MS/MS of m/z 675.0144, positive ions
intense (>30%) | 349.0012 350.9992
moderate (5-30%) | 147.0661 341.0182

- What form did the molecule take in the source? [2M+Na]+
- Molecular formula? C13H11ClN2O4S
- Putative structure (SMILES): COC(=O)c1cccc(S(=O)(=O)Nc2ncccc2Cl)c1
- What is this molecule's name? methyl 3-[(3-chloropyridin-2-yl)sulfamoyl]benzoate
- Instrument: Bruker timsTOF Pro 2
- CE: stepped 20/40/60 eV
- CCS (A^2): 239.1
